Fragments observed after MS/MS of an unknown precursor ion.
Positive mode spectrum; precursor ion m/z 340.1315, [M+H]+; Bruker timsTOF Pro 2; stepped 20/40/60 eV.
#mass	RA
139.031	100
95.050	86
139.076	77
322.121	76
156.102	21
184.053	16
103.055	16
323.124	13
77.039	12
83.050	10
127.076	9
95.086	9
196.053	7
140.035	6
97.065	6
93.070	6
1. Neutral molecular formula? C17H22ClNO4
2. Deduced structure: Cc1cccc(CC(=O)NCC(C(=O)O)C2CCOCC2)c1Cl
